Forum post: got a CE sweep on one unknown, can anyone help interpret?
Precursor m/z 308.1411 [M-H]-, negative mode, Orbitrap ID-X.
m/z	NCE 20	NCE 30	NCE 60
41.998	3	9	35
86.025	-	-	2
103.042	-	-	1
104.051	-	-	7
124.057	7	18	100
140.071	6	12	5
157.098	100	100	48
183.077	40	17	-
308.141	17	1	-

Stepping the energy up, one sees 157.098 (C7H13N2O2-) lose its lead to 124.057 (C7H7FN-).
Annotated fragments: 183.077 C8H11N2O3-; 157.098 C7H13N2O2-; 140.071 C7H10NO2-; 124.057 C7H7FN-; 41.998 CNO-. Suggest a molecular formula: C15H20FN3O3. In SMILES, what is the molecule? c1c(F)cc(C)cc1NC(=O)NC1CCN(CC(=O)O)CC1.
